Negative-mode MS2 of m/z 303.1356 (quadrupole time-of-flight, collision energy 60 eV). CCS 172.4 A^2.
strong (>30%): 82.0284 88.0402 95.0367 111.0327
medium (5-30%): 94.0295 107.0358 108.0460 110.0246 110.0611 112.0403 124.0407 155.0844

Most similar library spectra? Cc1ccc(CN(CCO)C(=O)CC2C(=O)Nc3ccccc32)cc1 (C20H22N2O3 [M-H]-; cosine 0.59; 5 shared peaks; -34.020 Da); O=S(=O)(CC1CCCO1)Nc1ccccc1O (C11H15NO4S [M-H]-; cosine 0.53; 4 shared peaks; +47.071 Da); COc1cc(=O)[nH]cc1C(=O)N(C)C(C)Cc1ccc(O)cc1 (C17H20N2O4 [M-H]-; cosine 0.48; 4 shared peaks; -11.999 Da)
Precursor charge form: [M-H]-
So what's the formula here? C16H20N2O4
Top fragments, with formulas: 111.0327 C5H5NO2-; 110.0611 C6H8NO-; 110.0246 C5H4NO2-; 88.0402 C3H6NO2-; 82.0284 C4H4NO-
What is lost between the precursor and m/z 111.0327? C11H14NO2
2D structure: CN(CC(=O)O)C(=O)C1CC(=O)N(CCc2ccccc2)C1
